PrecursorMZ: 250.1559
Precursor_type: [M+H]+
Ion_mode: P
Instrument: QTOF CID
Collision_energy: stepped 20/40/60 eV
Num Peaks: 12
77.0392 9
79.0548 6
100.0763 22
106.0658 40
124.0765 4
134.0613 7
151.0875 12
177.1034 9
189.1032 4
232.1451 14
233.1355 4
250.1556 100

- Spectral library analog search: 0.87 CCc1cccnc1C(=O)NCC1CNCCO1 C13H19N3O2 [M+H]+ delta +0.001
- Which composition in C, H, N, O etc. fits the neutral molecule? C13H19N3O2
- Main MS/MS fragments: 232.1451 C13H18N3O+; 106.0658 C7H8N+; 100.0763 C5H10NO+
- Which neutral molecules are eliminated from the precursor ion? H2O (water) to 232.1451
- SMILES: C1CNCC(CNC(=O)c2cc(CC)ccn2)O1
